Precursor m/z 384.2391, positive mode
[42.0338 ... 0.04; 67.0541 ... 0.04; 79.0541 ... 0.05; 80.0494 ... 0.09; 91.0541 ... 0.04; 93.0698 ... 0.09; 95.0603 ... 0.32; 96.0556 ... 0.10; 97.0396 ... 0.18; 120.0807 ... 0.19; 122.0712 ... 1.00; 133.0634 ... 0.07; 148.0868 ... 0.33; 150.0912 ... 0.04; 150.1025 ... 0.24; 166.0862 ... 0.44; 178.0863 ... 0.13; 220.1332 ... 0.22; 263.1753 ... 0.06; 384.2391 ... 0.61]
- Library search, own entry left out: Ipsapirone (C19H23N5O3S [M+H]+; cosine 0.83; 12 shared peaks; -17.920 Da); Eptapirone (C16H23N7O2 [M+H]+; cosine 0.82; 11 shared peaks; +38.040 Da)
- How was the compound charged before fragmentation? [M+H]+
- From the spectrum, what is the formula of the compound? C21H29N5O2
- MS2 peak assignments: 220.1332 C13H18NO2+; 178.0863 C10H12NO2+; 166.0862 C9H12NO2+; 150.1025 C8H12N3+; 148.0868 C8H10N3+; 122.0712 C6H8N3+; 120.0807 C8H10N+; 95.0603 C5H7N2+
- Detected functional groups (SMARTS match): imide, tertiary amine, piperazine, pyrimidine
- Assigned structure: O=C1C2C3CCC(C3)C2C(=O)N1CCCCN1CCN(c2ncccn2)CC1
- Which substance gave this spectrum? Tandospirone
- Which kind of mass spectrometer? Orbitrap ID-X, MSn scans merged into one pseudo-MS2
- CE: stepped or merged NCE 20/40/45/60
